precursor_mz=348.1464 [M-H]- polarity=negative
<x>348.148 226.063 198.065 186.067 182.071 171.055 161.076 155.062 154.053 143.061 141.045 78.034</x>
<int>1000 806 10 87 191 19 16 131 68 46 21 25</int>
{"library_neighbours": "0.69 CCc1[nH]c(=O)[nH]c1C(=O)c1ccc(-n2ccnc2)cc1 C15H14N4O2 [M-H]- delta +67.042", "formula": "C19H19N5O2", "fragments": "226.063 C12H8N3O2-, 186.067 C10H8N3O-, 182.071 C11H8N3-, 155.062 C10H7N2-, 154.053 C10H6N2-, 143.061 C9H7N2-", "smiles": "CN(Cc1cccnc1)C(=O)CNC(=O)c1cccc(-n2cccn2)c1", "instrument": "Bruker timsTOF Pro 2", "collision_energy": "20/40/60 eV combined", "ccs": "184.0"}
